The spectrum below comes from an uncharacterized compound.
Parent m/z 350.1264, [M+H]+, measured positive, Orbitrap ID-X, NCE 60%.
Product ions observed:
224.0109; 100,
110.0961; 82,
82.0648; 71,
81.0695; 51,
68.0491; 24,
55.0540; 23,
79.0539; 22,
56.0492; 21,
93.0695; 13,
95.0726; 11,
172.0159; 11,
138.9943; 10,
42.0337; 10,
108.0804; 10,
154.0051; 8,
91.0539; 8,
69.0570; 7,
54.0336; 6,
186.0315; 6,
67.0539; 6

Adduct [M+H]+ -> M = 350.1264 - 1.0073 = 349.1191 Da
formula_candidates=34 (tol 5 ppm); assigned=C17H20ClN3O3; error=-0.6 ppm; rdbe=9
The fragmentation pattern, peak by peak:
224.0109 C10H7ClNO3+, loss of C7H14N2
110.0961 C7H12N+, loss of C10H9ClN2O3
93.0695 C7H9+, loss of C10H12ClN3O3
82.0648 C5H8N+, loss of C12H13ClN2O3
81.0695 C6H9+, loss of C11H12ClN3O3
79.0539 C6H7+, loss of C11H14ClN3O3
68.0491 C4H6N+, loss of C13H15ClN2O3
56.0492 C3H6N+, loss of C14H15ClN2O3
55.0540 C4H7+, loss of C13H14ClN3O3
Possible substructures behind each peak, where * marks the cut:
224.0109 *C(=O)c1cc(Cl)cc2c1OCC(=O)N2C
110.0961 *C1CN2CCC1CC2
82.0648 *C1CCN(*)CC1
Taken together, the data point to Azasetron (C17H20ClN3O3; CN1C(=O)COc2c(C(=O)NC3CN4CCC3CC4)cc(Cl)cc21).
